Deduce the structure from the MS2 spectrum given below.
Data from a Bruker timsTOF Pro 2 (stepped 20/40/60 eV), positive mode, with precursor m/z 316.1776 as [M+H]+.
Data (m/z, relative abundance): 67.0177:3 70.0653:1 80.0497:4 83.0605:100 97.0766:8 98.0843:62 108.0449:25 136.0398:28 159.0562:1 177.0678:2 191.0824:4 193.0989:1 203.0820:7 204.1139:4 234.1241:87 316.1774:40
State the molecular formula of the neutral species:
C16H21N5O2
Molecular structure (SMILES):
Oc1cc(C(=O)N2CCN(C)C(c3nccn3C)C2)cc(C)n1
Exam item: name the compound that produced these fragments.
6-methyl-4-[4-methyl-3-(1-methyl-1H-imidazol-2-yl)piperazine-1-carbonyl]pyridin-2-ol
